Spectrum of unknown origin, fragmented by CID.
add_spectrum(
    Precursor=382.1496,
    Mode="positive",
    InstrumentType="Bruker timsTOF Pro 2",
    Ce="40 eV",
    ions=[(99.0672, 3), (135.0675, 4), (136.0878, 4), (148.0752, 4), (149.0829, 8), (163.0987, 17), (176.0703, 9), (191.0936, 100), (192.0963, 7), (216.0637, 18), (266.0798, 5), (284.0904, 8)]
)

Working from [M+H]+: M = 382.1496 - 1.0073 = 381.1423 Da.
100 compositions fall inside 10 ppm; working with C17H18F3N5O2 (+2.8 ppm; RDBE 10).
Proposed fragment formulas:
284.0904 C14H13F3NO2+, loss of C3H6N4
266.0798 C14H11F3NO+, loss of C3H8N4O
216.0637 C10H9F3NO+, loss of C7H10N4O
176.0703 C10H10NO2+, loss of C7H9F3N4
148.0752 C9H10NO+, loss of C8H9F3N4O
Possible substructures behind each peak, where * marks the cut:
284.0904 *C(C)=C(C(=O)Nc1ccc(OCC(F)(F)F)cc1)C(*)C
The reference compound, CC1=C(C(=O)Nc2ccc(OCC(F)(F)F)cc2)C(C)n2ncnc2N1C, has the formula C17H18F3N5O2.
